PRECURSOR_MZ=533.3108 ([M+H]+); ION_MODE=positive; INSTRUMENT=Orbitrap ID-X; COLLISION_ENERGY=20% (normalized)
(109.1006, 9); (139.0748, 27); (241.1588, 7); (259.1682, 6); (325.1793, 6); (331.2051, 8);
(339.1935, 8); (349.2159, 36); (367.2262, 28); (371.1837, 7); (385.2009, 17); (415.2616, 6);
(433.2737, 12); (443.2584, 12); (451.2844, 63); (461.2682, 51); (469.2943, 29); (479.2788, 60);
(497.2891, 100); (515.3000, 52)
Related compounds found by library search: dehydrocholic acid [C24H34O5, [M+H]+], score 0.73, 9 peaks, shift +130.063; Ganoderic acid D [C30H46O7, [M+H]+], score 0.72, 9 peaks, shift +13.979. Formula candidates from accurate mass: C30H44O8 (-0.2 ppm), C27H44F3N2O3P (-1.2 ppm), C17H42FN10O6P (+4.7 ppm); 103 CHNOPSFCl formulas within 5 ppm. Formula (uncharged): C30H44O8. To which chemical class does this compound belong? Prenol lipids. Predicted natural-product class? Terpenoids; Triterpenoids. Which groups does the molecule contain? carboxylic acid; ketone; alcohol; steroid-type tetracycle. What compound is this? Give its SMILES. CC(CC(=O)CC(C)C1CC(=O)C2(C)C3=C(C(=O)C(O)C12C)C1(C)CCC(O)C(C)(C)C1CC3O)C(=O)O. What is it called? Ganoderic Acid G. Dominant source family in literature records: Ganodermataceae.
